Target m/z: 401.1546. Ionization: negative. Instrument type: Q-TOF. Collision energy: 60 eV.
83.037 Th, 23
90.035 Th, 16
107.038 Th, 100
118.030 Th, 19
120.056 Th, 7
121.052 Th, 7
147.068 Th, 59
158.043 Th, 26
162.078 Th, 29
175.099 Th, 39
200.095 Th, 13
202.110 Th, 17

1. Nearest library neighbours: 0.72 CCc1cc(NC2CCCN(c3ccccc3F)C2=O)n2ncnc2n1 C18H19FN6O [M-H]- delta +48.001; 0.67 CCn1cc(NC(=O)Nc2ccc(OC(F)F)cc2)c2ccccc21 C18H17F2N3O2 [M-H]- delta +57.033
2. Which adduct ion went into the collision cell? [M-H]-
3. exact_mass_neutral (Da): 402.1616
4. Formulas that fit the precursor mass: C13H25ClF6N4O (-0.6 ppm), C19H20F2N6O2 (+0.7 ppm), C21H24ClFN4O (-1.0 ppm); 131 CHNOPSFCl formulas within 10 ppm
5. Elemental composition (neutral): C19H20F2N6O2
6. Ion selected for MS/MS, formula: C19H19F2N6O2-
7. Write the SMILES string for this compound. C1CC(Nc2cc(CC)nc3ncnn23)C(=O)N(c2ccc(OC(F)F)cc2)C1
